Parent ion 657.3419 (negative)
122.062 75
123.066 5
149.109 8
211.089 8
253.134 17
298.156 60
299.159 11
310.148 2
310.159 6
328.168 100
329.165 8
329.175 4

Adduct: [2M-H]-
Neutral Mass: 329.1739
Formula: C18H23N3O3
Smiles: Cc1ccc(O)c(NC(=O)C2CCOC2c2cnn(C(C)C)c2)c1
Name: (2S,3S)-N-(2-hydroxy-5-methylphenyl)-2-[1-(propan-2-yl)-1H-pyrazol-4-yl]oxolane-3-carboxamide
Instrument: Bruker timsTOF Pro 2
Collision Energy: 60 eV
Ccs: 248.8
